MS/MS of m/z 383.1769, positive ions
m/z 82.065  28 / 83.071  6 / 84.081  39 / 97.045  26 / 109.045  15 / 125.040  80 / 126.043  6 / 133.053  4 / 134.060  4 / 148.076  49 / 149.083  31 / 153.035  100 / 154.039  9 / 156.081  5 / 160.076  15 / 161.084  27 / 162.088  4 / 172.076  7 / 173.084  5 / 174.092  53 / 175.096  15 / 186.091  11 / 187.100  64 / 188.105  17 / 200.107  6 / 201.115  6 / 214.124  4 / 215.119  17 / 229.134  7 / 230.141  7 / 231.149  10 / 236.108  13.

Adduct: [M+H]+
Formula: C22H23FN2O3
Smiles: COc1ccc2[nH]cc(C3CCN(C(C(=O)O)c4ccc(F)cc4)CC3)c2c1
Instrument: Bruker timsTOF Pro 2
Collision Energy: 40 eV
Ccs: 196.6
